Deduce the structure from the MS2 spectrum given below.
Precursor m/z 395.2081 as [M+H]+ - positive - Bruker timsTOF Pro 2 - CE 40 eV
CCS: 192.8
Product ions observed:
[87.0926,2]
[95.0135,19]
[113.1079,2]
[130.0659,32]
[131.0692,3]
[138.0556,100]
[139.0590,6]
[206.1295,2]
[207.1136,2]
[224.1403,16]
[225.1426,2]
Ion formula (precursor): C22H27N4O3+
Which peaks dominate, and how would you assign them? 224.1403 C11H18N3O2+; 138.0556 C7H8NO2+; 130.0659 C9H8N+; 95.0135 C5H3O2+
MolecularFormula: C22H26N4O3
How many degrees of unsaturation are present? 12
Which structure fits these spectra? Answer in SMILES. N(CCN1CCN(C(=O)CCc2c[nH]c3ccccc23)CC1)C(=O)c1ccco1
